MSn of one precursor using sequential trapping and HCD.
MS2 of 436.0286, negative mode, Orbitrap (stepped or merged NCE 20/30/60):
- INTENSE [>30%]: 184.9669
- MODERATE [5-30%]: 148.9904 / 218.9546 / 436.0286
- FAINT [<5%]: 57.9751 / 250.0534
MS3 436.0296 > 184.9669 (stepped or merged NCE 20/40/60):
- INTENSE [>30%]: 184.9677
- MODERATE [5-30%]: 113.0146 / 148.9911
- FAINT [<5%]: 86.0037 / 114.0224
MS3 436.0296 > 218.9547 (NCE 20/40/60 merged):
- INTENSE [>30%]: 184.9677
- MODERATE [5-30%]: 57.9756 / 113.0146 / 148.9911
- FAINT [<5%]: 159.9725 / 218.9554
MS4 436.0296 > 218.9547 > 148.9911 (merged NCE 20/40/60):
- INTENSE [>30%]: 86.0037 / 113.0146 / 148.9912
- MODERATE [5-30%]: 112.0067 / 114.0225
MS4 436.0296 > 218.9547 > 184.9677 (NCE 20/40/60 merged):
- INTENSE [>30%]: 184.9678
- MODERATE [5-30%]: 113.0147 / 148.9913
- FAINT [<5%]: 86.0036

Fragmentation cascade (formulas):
C19H16Cl2N3O3S- -(C12H13NO3S)-> C7H3Cl2N2-
C19H16Cl2N3O3S- -(C12H11NO3)-> C7H5Cl2N2S- -(ClH3S)-> C7H2ClN2-
C19H16Cl2N3O3S- -(C12H11NO3)-> C7H5Cl2N2S- -(H2S)-> C7H3Cl2N2-
{"adduct": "[M-H]-", "formula": "C19H17Cl2N3O3S", "smiles": "CCOc1ccc(NC(=O)C2CC(=O)N=C(Nc3ccc(Cl)c(Cl)c3)S2)cc1"}
